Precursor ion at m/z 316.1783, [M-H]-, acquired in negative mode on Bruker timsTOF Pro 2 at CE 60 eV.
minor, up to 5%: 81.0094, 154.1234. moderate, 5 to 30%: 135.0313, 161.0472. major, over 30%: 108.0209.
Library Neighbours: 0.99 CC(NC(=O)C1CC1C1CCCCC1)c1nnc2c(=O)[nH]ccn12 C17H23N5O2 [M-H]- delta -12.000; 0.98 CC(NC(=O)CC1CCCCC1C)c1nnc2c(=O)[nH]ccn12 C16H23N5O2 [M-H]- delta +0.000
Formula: C16H23N5O2
Fragments: 161.0472 C7H5N4O-, 135.0313 C5H3N4O-
Smiles: CC(CC1CCCC1)C(=O)NC(C)c1nnc2c(=O)[nH]ccn12
